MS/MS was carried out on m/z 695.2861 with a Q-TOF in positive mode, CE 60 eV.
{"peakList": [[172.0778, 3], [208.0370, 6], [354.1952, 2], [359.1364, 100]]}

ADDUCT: [2M+Na]+
NEUTRAL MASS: 336.1474
FORMULA: C20H20N2O3
FRAGMENTS: 359.1364 C20H20N2NaO3+, 208.0370 C11H7NNaO2+
SMILES: COc1ccc(CN(C)C(=O)Cn2ccc3ccccc3c2=O)cc1
NAME: N-[(4-methoxyphenyl)methyl]-N-methyl-2-(1-oxo-1,2-dihydroisoquinolin-2-yl)acetamide
